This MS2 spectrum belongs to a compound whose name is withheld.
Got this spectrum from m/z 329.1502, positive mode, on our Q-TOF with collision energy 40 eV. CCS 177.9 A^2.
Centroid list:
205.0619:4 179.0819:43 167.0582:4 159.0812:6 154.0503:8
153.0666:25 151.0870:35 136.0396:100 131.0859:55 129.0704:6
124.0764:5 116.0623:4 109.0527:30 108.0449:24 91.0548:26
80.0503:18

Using [M+H]+, the arithmetic 329.1502 - 1.0073 gives 328.1429 Da for M.
We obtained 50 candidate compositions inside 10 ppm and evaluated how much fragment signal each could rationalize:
C18H20N2O4 +1.9 ppm, 100%
C13H21ClN6O2 +4.5 ppm, 100%
C12H21N6O3P +5.0 ppm, 100%
Rather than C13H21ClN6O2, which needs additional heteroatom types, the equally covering C18H20N2O4 is selected (+1.9 ppm, RDBE 10).
Going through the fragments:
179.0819 C9H11N2O2+, loss of C9H10O2
153.0666 C7H9N2O2+, loss of C11H12O2
151.0870 C8H11N2O+, loss of C10H10O3
136.0396 C7H6NO2+, loss of C11H15NO2
131.0859 C10H11+, loss of C8H10N2O4
109.0527 C6H7NO+, loss of C12H14NO3
108.0449 C6H6NO+, loss of C12H15NO3
91.0548 C7H7+, loss of C11H14N2O4; benzyl/tropylium
80.0503 C5H6N+, loss of C13H15NO4
Pretty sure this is CC(NC(=O)c1ccn(C)c(=O)c1)C(Cc1ccccc1)C(=O)O - formula checks out as C18H20N2O4.
